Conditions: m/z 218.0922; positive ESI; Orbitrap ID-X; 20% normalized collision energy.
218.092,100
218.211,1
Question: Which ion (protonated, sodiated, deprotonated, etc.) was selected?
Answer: [M+H]+
Question: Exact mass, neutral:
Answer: 217.0851
Question: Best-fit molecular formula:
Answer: C11H11N3O2
